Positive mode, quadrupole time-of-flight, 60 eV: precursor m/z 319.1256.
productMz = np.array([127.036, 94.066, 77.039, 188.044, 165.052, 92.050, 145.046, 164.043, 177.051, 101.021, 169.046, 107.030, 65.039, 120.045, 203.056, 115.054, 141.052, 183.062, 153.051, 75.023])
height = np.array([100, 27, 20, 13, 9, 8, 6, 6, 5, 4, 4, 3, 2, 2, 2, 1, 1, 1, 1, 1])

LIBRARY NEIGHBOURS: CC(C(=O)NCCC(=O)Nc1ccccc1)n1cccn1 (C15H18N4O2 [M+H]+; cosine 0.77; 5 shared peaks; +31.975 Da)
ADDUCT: [M+H]+
NEUTRAL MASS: 318.1180
CANDIDATE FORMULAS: C12H22N4O2S2 (-0.3 ppm), C17H16F2N2O2 (+1.1 ppm), C12H19FN4O3S (+6.7 ppm), C11H19ClN6O3 (-7.5 ppm); 56 CHNOPSFCl formulas within 10 ppm
FORMULA: C17H16F2N2O2
PRECURSOR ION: C17H17F2N2O2+
DIAGNOSTIC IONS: 77.039 = phenyl
SMILES: c1(C(N)=O)cccc(NC(=O)CCCc2ccc(F)c(F)c2)c1
